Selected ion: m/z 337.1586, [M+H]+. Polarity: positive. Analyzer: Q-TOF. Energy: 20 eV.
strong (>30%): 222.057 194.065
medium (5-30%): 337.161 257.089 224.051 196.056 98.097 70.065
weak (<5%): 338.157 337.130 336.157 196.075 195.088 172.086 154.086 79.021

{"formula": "C17H24N2O3S", "fragments": "194.065 C10H12NOS+, 154.086 C8H12NO2+, 98.097 C6H12N+, 70.065 C4H8N+", "diagnostic_ions": "70.065 = pyrrolinium (proline/pyrrolidine immonium)", "groups": "amide, alcohol, pyrrolidine, thiophene", "smiles": "C(C(=O)N1CCCC1C(=O)NC1CCCCC1O)c1cccs1"}
